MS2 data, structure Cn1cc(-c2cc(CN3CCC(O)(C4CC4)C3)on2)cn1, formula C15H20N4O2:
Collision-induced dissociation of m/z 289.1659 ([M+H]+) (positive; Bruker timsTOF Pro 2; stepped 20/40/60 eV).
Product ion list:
ions <- data.frame(mzs = c(289.1664, 271.1555, 243.1614, 215.1402, 214.1349, 174.0940, 162.0682, 140.1080, 134.0747, 122.0974, 110.0972, 108.0565, 93.0706, 91.0549, 80.0509, 77.0393),
  intensities = c(190, 961, 176, 55, 63, 82, 93, 156, 259, 1000, 83, 181, 92, 90, 47, 82))
Ion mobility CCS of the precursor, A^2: 176.0
